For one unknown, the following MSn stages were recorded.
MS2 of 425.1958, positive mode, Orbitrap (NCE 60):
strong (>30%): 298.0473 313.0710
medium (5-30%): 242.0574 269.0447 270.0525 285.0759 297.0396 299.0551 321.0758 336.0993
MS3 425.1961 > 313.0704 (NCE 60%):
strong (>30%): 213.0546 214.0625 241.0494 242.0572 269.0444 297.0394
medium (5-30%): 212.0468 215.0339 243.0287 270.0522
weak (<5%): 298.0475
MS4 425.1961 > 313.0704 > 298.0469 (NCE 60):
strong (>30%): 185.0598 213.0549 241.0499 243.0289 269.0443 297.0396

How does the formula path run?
C25H29O6+ -(C8H16)-> C17H13O6+ -(CH3)-> C16H10O6+
adduct	[M+H]+
formula	C25H28O6
class	Organoheterocyclic compounds / Benzopyrans
smiles	COc1cc2oc3cc(O)c(CC=C(C)C)c(O)c3c(=O)c2c(CC=C(C)C)c1OC
name	Cowaxanthone B
reported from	Garcinia cowa
